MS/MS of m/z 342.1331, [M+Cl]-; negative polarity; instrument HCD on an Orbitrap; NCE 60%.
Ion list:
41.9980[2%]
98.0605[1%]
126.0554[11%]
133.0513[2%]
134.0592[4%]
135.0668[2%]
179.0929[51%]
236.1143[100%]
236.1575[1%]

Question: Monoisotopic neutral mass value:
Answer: 307.1644
Question: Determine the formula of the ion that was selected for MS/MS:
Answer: C14H21ClN5O3-
Question: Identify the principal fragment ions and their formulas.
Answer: 236.1143 C10H14N5O2-; 179.0929 C8H11N4O-; 134.0592 C6H6N4-
Question: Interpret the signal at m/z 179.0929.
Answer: C8H11N4O-
Question: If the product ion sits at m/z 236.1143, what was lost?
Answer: C4H7ClO
Question: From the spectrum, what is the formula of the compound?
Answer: C14H21N5O3
Question: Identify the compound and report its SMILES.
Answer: C(CC)C(=O)NCC(=O)Nc1cnc(N2CCOCC2)nc1
